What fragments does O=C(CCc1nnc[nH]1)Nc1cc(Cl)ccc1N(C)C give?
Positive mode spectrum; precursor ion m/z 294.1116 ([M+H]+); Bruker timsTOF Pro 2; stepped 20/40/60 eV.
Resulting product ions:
M/Z	Abund [%]	Annotation
96.057	100.0	C4H6N3+
124.051	96.0	C5H6N3O+
171.069	90.9	C8H12ClN2+
294.112	76.5	C13H17ClN5O+
156.046	42.0	C10H6NO+
141.022	18.5
276.102	9.9	C13H15ClN5+
193.054	4.8	C10H10ClN2+
153.022	3.3	C7H6ClN2+
167.038	3.0	C8H8ClN2+
261.078	2.8	C12H12ClN5+
114.011	2.4
CCS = 166.0
